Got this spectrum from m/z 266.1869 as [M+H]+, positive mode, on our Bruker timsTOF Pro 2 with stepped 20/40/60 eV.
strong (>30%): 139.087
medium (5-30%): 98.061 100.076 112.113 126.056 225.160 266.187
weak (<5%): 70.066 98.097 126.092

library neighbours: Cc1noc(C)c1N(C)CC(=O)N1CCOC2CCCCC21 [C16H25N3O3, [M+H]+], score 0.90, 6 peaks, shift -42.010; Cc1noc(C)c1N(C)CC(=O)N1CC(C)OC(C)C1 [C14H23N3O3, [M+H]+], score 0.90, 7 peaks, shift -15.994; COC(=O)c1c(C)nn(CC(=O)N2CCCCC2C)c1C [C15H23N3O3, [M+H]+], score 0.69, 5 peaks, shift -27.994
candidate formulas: C7H23N9S (-0.3 ppm), C11H24FN3O3 (-2.1 ppm), C14H23N3O2 (+2.2 ppm), C9H24ClN7 (+5.5 ppm); 7 CHNOPSFCl formulas within 10 ppm
formula: C14H23N3O2
rdbe: 5
groups: amide, piperidine
smiles: Cc1noc(C)c1N(C)CC(=O)N1CCCCC1C
